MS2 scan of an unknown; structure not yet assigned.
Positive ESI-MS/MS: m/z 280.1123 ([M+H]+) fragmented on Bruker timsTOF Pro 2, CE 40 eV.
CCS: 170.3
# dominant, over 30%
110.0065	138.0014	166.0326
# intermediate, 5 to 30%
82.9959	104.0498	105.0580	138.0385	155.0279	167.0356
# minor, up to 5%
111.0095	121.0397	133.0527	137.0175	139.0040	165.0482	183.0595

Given [M+H]+, one obtains M = 280.1123 - 1.0073 = 279.1050 Da.
My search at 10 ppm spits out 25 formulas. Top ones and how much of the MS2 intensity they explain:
C10H18FN3O3S -1.0 ppm, 28%
C11H22NO3PS -2.8 ppm, 22%
C13H17N3O2S +3.1 ppm, 93%
C8H18ClN7S +6.2 ppm, 89%
C8H15F2N7S -9.8 ppm, 24%
On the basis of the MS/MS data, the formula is C13H17N3O2S (+3.1 ppm; 7 rings and double bonds).
Fragments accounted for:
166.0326 C8H8NOS+, loss of C5H10N2O
155.0279 C6H7N2OS+, loss of C7H11NO
138.0385 C7H8NS+, loss of C6H10N2O2
138.0014 C6H4NOS+, loss of C7H14N2O
110.0065 C5H4NS+, loss of C8H14N2O2
Fragment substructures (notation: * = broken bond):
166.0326 *C(=O)c1ccc(SCC)nc1
155.0279 *NC(=O)c1ccc(S*)nc1
138.0385 *c1ccc(SCC)nc1
138.0014 *Sc1ccc(C(*)=O)cn1
We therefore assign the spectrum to CCSc1ccc(C(=O)NC2CCC(=O)NC2)cn1, a compound of formula C13H17N3O2S.
